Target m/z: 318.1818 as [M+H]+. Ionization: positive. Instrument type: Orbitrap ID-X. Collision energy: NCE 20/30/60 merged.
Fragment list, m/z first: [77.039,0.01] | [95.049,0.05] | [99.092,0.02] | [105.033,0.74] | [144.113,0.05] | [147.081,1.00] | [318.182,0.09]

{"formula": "C17H23N3O3", "smiles": "NC(=O)CN1CCN(C(=O)C2(c3ccccc3)CCCO2)CC1"}
